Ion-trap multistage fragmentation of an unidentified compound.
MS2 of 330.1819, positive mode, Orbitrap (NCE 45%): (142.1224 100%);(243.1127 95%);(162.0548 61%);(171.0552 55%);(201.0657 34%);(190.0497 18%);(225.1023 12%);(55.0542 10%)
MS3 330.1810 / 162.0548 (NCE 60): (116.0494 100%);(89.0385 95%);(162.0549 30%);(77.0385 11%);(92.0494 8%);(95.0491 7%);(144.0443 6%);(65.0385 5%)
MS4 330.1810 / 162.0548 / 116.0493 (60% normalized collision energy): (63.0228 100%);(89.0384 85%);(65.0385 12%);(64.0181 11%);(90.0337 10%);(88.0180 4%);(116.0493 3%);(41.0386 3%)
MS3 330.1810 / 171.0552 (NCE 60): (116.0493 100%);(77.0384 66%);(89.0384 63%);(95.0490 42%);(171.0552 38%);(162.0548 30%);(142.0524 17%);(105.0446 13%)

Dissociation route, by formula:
C18H24N3O3+, minus C8H17NO2 gives C10H7N2O+
1. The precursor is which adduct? [M+H]+
2. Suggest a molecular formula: C18H23N3O3
3. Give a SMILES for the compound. O=C(NCCCCN1CCOCC1)c1cc(=O)c2ccccc2[nH]1
